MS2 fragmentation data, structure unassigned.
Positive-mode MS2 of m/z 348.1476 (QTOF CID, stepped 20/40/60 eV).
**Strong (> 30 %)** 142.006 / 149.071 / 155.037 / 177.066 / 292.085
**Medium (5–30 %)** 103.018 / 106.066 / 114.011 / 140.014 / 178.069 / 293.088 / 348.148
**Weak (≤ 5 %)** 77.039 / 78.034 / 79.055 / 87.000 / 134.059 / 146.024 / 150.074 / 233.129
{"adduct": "[M+H]+", "neutral_mass": "347.1401", "precursor_ion": "C18H23ClN3O2+", "fragments": "292.085 C14H15ClN3O2+; 177.066 C9H9N2O2+; 149.071 C8H9N2O+", "neutral_losses": "C4H8 (butene) to 292.085", "formula": "C18H22ClN3O2", "rdbe": "9", "groups": "amide; benzene ring; aryl chloride", "smiles": "CN(C(=O)c1cc(Cl)cn1C)c1ccc(C(=O)NC(C)(C)C)cc1"}
